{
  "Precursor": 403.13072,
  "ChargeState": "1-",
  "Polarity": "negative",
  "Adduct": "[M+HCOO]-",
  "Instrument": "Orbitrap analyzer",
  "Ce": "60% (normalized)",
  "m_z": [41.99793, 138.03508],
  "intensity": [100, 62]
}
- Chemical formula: C19H19FN2O4
- Are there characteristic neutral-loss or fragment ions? 41.99793 = cyanate
- Structure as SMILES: COC(=O)C(Cc1ccccc1)NC(=O)CNC(=O)c1ccc(F)cc1
